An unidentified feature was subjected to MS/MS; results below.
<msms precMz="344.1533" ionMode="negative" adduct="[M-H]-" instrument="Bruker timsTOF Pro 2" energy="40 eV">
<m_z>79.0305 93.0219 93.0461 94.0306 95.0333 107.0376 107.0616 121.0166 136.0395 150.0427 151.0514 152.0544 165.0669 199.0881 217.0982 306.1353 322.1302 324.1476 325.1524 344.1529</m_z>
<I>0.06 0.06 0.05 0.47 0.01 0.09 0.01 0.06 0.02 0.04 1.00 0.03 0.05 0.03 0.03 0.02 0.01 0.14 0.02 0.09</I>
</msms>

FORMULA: C17H20FN5O2
SMILES: CN(CC1CC(F)CN1Cc1cncnc1)C(=O)c1cccnc1O
